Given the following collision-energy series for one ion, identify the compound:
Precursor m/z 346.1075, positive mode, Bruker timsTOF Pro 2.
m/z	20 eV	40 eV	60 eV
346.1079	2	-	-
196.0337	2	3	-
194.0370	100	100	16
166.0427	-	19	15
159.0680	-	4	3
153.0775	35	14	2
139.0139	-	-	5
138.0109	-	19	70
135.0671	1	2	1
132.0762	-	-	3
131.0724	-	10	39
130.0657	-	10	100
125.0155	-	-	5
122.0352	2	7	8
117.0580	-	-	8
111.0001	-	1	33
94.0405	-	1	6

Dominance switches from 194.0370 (C10H9ClNO+) to 130.0657 (C9H8N+) across the collision energy range.
Question: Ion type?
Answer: [M+H]+
Question: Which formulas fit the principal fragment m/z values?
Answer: 194.0370 C10H9ClNO+, 166.0427 C9H9ClN+, 153.0775 C6H9N4O+, 138.0109 C7H5ClN+, 130.0657 C9H8N+, 111.0001 C6H4Cl+
Question: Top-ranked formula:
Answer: C16H16ClN5O2
Question: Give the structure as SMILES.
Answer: CNC(=O)c1ccc(NC2CC(=O)N(c3ccccc3Cl)C2)nn1
Question: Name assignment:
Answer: 6-{[1-(2-chlorophenyl)-5-oxopyrrolidin-3-yl]amino}-N-methylpyridazine-3-carboxamide
